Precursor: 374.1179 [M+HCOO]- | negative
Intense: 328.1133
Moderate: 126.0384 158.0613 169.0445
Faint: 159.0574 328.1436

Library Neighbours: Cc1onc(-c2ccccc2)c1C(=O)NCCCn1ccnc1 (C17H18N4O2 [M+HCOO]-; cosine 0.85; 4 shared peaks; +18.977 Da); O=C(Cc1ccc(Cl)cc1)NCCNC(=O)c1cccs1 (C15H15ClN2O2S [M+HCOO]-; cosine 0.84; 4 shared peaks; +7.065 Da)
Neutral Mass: 329.1198
Formula: C17H19N3O2S
Neutral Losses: CH2O2 (formic acid from the adduct) to 328.1133
Smiles: Cc1ccc(CNC(=O)NC2CC(=O)N(c3ccccc3)C2)s1
Instrument: Bruker timsTOF Pro 2
Collision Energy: 20/40/60 eV combined
Ccs: 197.2
